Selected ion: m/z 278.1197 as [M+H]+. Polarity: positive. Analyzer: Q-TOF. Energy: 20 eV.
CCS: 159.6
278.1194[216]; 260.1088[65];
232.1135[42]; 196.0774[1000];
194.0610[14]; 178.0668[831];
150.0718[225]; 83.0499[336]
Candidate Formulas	C15H16FNO3 (+3.6 ppm), C11H15N7S (+5.3 ppm), C13H13F2N5 (-5.3 ppm), C8H19N7S2 (-6.9 ppm); 21 CHNOPSFCl formulas within 10 ppm
Formula	C15H16FNO3
Name	1-cyclobutanecarbonyl-6-fluoro-1,2,3,4-tetrahydroquinoline-3-carboxylic acid
Smiles	O=C(O)C1Cc2cc(F)ccc2N(C(=O)C2CCC2)C1
